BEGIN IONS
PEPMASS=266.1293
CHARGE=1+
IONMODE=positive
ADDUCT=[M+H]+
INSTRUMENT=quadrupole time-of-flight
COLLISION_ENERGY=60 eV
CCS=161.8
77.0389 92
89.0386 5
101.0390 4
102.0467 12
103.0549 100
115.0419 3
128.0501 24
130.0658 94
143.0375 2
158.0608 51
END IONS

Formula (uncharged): C16H15N3O. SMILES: Cn1cc(C(=O)NCc2ccccn2)c2ccccc21.
